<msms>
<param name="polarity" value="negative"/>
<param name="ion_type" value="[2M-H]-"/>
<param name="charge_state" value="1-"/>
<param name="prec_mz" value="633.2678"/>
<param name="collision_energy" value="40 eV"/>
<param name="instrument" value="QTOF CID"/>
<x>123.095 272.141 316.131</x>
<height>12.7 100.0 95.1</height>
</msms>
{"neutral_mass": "317.1376", "formula": "C16H19N3O4", "smiles": "COc1cc(NC(=O)c2cnn(C(C)(C)C)c2)ccc1C(=O)O", "name": "4-(1-tert-butyl-1H-pyrazole-4-amido)-2-methoxybenzoic acid"}
